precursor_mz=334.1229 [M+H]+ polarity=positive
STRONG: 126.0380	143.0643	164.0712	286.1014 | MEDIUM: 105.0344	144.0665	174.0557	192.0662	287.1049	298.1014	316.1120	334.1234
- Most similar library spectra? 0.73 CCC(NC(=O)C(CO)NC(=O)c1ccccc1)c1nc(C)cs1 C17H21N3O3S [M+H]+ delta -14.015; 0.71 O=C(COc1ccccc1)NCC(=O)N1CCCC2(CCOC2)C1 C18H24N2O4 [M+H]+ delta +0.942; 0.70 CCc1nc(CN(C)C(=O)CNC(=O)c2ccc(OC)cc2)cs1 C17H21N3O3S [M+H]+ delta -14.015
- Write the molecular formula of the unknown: C16H19N3O3S
- Key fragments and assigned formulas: 286.1014 C15H16N3OS+, 143.0643 C6H11N2S+, 126.0380 C6H8NS+
- Elucidated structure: CCc1nc(CNC(=O)C(CO)NC(=O)c2ccccc2)cs1
- MS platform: Bruker timsTOF Pro 2
- CE: 20 eV
- Collision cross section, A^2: 176.2
